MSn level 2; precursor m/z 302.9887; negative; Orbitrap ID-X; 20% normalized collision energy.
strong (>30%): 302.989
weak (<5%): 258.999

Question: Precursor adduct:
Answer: [M-H]-
Question: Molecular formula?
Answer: C15H9ClO3S
Question: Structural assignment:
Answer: O=c1oc2ccccc2c(O)c1Sc1ccc(Cl)cc1
